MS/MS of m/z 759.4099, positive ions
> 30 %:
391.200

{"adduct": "[2M+Na]+", "formula": "C22H28N2O3", "rdbe": "10", "instrument": "Bruker timsTOF Pro 2", "collision_energy": "20 eV", "ccs": "268.9"}
